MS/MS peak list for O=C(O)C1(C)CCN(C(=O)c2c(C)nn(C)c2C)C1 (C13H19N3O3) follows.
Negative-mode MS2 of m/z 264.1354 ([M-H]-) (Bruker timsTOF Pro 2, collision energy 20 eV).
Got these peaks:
MZ | relative abundance | Annotation
109.076 | 8 | C6H9N2-
152.083 | 30 | C7H10N3O-
220.145 | 100 | C12H18N3O-
264.135 | 99 | C13H18N3O3-
Ion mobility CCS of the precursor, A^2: 177.5
